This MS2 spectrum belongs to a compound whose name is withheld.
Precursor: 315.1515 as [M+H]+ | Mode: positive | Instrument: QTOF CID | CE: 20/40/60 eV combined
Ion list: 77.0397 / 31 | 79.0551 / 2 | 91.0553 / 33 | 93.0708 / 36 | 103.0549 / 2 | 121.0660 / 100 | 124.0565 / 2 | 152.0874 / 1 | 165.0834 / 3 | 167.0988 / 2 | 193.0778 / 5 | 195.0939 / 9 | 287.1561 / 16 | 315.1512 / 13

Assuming [M+H]+, subtracting the adduct gives 315.1515 - 1.0073 = 314.1442 Da for the neutral.
Of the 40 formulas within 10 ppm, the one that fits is C18H19FN2O2 (+3.7 ppm, RDBE 10).
Peak-by-peak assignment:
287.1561 C17H20FN2O+, loss of carbon monoxide (CO)
195.0939 C10H12FN2O+, loss of C8H8O
193.0778 C10H10FN2O+, loss of C8H10O
Putative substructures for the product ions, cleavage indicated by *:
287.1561 *NCCN(Cc1ccc(CO)cc1)C(*)c1ccccc1F
195.0939 *N1CCNC(=O)C1c1ccccc1F
193.0778 *N1CCNC(=O)C1c1ccccc1F
Everything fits O=C1NCCN(Cc2ccc(CO)cc2)C1c1ccccc1F, a C18H19FN2O2 molecule.
